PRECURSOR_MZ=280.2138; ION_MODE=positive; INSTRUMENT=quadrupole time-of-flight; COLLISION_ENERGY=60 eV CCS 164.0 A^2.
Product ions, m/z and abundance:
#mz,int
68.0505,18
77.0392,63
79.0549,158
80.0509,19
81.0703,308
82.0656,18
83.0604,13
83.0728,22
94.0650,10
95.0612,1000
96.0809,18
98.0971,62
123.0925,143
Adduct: [M+H]+
Formula: C14H25N5O
Groups: primary amine; urea; pyrazole
Smiles: Cc1[nH]ncc1CCCNC(=O)NC1CCCC1CN
